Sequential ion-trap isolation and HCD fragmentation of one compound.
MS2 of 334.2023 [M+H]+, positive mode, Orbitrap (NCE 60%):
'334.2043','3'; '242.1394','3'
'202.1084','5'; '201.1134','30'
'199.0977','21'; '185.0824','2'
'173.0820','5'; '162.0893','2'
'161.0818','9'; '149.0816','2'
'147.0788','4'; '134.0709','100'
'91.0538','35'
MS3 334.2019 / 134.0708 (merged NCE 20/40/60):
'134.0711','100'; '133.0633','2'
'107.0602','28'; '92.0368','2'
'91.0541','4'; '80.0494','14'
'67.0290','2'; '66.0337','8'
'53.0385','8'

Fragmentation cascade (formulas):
C20H24N5+, minus C13H16N2 gives C7H8N3+
Formula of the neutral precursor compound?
C20H23N5
Can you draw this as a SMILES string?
Cc1cc2ncnc(N3CC4CN(Cc5ccccc5)CC4C3)c2[nH]1
